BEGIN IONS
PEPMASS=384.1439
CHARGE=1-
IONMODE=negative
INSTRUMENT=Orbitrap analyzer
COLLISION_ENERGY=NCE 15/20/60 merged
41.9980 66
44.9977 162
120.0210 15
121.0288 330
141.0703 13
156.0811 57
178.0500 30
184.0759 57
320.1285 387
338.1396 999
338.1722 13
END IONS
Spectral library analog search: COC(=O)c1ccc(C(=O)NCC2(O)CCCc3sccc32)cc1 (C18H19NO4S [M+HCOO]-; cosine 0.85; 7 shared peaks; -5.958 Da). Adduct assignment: [M+HCOO]-. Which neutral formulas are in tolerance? C15H21F4NO3 (-0.2 ppm), C8H21F4N7OS (-2.2 ppm), C20H21NO4 (-4.0 ppm); 27 CHNOPSFCl formulas within 5 ppm. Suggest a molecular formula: C20H21NO4. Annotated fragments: 338.1396 C20H20NO4-, 320.1285 C20H18NO3-, 184.0759 C12H10NO-, 156.0811 C11H10N-, 121.0288 C7H5O2-, 44.9977 CHO2-, 41.9980 CNO-. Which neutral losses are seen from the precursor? CH2O2 (formic acid from the adduct) to 338.1396. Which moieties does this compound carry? ester; amide; alcohol; methoxy; benzene ring. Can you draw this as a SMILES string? COC(=O)c1ccc(C(=O)NCC2(O)CCc3ccccc3C2)cc1.
